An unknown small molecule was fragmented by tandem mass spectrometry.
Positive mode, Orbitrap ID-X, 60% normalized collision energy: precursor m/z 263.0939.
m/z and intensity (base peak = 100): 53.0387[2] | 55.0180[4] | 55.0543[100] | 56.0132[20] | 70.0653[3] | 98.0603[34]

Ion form [M+H]+; neutral M computed as 263.0939 - 1.0073 = 262.0866.
Tolerance 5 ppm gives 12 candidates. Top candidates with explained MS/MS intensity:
C12H11FN4O2 +0.1 ppm, 100%
C13H15N2O2P -1.9 ppm, 100%
C14H15ClN2O -2.5 ppm, 100%
C15H10N4O +4.4 ppm, 100%
Fragments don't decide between C12H11FN4O2 and C15H10N4O here. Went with C12H11FN4O2 (+0.1 ppm, RDBE 9).
Assigned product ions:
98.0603 C5H8NO+, loss of C7H4FN3O
70.0653 C4H8N+, loss of C8H4FN3O2; pyrrolinium (proline/pyrrolidine immonium)
56.0132 C2H2NO+, loss of C10H10FN3O
55.0543 C4H7+, loss of C8H5FN4O2
55.0180 C3H3O+, loss of C9H9FN4O
Rough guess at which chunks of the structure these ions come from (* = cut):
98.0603 *C(=O)N1CCCC1
70.0653 *N1CCCC1
55.0543 *CCCC*
What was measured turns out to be O=C(c1nnc(-c2ccc(F)cn2)o1)N1CCCC1, i.e. C12H11FN4O2.
